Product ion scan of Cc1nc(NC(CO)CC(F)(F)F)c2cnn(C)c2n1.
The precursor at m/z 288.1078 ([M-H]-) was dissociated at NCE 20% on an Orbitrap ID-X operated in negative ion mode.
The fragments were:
162.0789/100%
198.0789/3%
218.0852/10%
228.0896/11%
248.0958/8%
268.1020/14%
288.1084/6%
